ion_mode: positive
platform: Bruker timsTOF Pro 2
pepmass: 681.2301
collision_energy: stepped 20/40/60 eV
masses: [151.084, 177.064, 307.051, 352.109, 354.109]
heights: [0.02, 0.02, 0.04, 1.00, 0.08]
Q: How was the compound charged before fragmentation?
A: [2M+Na]+
Q: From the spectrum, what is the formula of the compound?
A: C17H19N3O2S
Q: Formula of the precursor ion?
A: C34H38N6NaO4S2+
Q: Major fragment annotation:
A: 307.051 C15H12N2NaO2S+
Q: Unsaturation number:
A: 10
Q: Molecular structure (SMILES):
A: CN(C)C(=O)C1(NC(=O)Cc2nc(-c3ccccc3)cs2)CC1
